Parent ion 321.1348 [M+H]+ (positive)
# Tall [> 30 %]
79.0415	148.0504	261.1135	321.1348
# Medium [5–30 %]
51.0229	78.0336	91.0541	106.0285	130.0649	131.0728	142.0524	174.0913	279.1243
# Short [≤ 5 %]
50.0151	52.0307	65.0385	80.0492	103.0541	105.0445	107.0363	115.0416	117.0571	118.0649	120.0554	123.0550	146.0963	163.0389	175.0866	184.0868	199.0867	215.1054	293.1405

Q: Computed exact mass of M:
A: 320.1273
Q: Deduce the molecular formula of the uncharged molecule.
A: C18H16N4O2
Q: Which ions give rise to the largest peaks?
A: 279.1243 C16H15N4O+; 261.1135 C16H13N4+; 174.0913 C11H12NO+; 148.0504 C7H6N3O+; 91.0541 C7H7+; 79.0415 C5H5N+; 78.0336 C5H4N+; 51.0229 C4H3+
Q: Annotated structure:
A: Cc1cccc(N2CC(c3noc(-c4ccncc4)n3)CC2=O)c1
Q: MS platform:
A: Orbitrap ID-X, MSn scans merged into one pseudo-MS2
Q: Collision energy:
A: NCE 20/30/40/60 merged
